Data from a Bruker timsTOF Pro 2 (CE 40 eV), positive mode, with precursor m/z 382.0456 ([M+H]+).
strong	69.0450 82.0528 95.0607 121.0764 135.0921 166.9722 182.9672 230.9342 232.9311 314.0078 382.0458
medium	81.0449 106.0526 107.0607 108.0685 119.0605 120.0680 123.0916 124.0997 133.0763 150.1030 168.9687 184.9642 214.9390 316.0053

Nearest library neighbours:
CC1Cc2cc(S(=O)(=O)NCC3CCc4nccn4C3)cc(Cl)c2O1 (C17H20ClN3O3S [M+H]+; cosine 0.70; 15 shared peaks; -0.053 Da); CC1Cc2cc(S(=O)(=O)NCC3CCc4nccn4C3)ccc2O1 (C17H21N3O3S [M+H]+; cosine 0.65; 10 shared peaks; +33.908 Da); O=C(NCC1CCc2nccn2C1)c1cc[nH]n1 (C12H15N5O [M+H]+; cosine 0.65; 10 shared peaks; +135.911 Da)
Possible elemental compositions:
C9H14Cl2N9O2P (-0.5 ppm), C16H16ClN3O2S2 (+2.8 ppm), C22H5F2N3O2 (+8.8 ppm); 175 CHNOPSFCl formulas within 10 ppm
Deduce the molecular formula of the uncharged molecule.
C16H16ClN3O2S2
What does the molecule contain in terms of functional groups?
sulfonamide, benzene ring, piperidine, thiophene, imidazole, aryl chloride
Proposed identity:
1-[(5-chloro-1-benzothiophen-3-yl)sulfonyl]-2-(1H-imidazol-2-yl)piperidine
Structure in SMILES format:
O=S(=O)(c1csc2ccc(Cl)cc12)N1CCCCC1c1ncc[nH]1
